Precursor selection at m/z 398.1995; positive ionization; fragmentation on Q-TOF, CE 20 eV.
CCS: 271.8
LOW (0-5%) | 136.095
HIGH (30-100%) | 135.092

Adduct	[M+H]+
Formula	C21H24FN5O2
Groups	amide; benzene ring; pyrazole; aryl fluoride
Smiles	C(CCc1nc(-c2ccc(F)cc2)no1)C(=O)N(C)C1CCCc2c1cnn2C
